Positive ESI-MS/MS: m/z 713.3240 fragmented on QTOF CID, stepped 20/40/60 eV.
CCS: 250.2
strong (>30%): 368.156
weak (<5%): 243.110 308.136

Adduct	[2M+Na]+
Neutral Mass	345.1664
Formula	C16H22F3N3O2
Smiles	CCN(CC(=O)Nc1ccccc1C(F)(F)F)C(=O)N(C)C(C)C
